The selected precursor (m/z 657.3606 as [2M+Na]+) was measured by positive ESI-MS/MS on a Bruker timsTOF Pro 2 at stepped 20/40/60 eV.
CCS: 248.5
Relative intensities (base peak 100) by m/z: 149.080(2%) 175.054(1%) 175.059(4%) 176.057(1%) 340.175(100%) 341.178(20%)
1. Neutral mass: 317.1852
2. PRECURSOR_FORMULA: C32H46N10NaO4+
3. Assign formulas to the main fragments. 340.175 C16H23N5NaO2+, 175.059 C6H8N4NaO+
4. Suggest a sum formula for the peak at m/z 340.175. C16H23N5NaO2+
5. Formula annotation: C16H23N5O2
6. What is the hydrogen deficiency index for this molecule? 8
7. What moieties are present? urea; benzene ring
8. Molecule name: 3-[1-(4-methyl-4H-1,2,4-triazol-3-yl)ethyl]-1-[(3-propoxyphenyl)methyl]urea
9. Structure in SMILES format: CCCOc1cccc(CNC(=O)NC(C)c2nncn2C)c1
